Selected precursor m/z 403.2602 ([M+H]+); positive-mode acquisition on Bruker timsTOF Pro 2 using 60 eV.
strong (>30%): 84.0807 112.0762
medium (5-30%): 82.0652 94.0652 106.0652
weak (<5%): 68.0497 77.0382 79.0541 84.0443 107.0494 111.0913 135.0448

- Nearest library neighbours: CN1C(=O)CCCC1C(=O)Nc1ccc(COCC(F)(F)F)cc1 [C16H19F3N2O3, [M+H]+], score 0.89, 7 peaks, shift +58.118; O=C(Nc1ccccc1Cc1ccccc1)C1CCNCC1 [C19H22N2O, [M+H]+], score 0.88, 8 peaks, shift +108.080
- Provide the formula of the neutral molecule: C23H34N2O4
- What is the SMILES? CC(C)(C)OC(=O)C(NC(=O)C1CCN(C(=O)C(C)(C)C)CC1)c1ccccc1
